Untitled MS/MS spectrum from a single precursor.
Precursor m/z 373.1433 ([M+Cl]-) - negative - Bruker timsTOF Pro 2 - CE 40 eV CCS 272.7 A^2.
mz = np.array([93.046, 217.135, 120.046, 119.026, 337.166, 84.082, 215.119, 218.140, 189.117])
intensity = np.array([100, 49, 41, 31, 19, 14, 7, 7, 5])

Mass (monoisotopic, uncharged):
338.1743
Ion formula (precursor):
C19H22ClN4O2-
Which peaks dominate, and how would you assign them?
337.166 C19H21N4O2-, 217.135 C13H17N2O-, 215.119 C13H15N2O-, 120.046 C7H6NO-, 119.026 C6H3N2O-, 93.046 C5H5N2-, 84.082 C5H10N-
Propose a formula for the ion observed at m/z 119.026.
C6H3N2O-
Annotated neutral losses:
ClH (hydrogen chloride) to 337.166
What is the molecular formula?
C19H22N4O2
RDBE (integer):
11
Moieties:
amide, urea, benzene ring, pyridine, piperidine
Annotation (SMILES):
C(=O)(c1ccccc1)N1CCC(N(C)C(=O)Nc2cccnc2)CC1
